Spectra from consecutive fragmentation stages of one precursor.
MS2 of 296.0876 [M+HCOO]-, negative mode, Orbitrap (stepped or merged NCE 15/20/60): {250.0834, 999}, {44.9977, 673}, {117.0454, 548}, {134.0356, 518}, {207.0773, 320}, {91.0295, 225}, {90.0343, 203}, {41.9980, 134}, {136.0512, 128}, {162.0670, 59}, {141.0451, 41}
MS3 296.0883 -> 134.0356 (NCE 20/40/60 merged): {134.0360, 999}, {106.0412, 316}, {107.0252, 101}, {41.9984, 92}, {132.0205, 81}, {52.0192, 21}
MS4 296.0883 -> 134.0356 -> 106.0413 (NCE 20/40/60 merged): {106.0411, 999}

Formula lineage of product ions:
C12H14N3O6- -(C6H10O5)-> C6H4N3O- -(CO)-> C5H4N3-
1. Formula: C11H13N3O4
2. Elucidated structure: C#Cc1cn(C2CC(O)C(CO)O2)c(=O)nc1N
3. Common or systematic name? 5-Ethynyl-2'-deoxycytidine
